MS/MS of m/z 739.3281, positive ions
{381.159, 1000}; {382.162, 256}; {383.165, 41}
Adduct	[2M+Na]+
Formula	C20H23FN2O3
Fragments	381.159 C20H23FN2NaO3+
Instrument	Bruker timsTOF Pro 2
Collision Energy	40 eV
Ccs	277.8
